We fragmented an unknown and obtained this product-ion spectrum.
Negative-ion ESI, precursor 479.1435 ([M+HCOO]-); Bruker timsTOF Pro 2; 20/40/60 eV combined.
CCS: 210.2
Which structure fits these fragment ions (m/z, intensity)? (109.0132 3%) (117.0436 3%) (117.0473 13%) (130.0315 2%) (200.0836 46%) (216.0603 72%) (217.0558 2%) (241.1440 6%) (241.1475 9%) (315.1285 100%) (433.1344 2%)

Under [M+HCOO]-, neutral M equals 479.1435 - 44.9982 = 434.1453 Da.
Formula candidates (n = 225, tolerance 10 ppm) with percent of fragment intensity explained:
C17H27N2O9P -0.3 ppm, 100%
C20H18N8O4 +0.5 ppm, 100%
C20H26N4O3S2 +1.5 ppm, 100%
Same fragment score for C20H26N4O3S2 and C20H18N8O4; reported formula C20H26N4O3S2 (error +1.5 ppm, RDBE 10).
Fragment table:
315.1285 C16H19N4OS-, loss of C5H8O4S
216.0603 C11H10N3S-, loss of C10H17NO5S
Observed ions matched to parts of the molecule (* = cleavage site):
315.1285 *N(CCC)C(=O)CSc1nc(C2CC2)n(-c2ccccc2)n1
216.0603 *Sc1nc(C2CC2)n(-c2ccccc2)n1
Solution: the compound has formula C20H26N4O3S2 and SMILES CCCN(C(=O)CSc1nc(C2CC2)n(-c2ccccc2)n1)C1CCS(=O)(=O)C1.
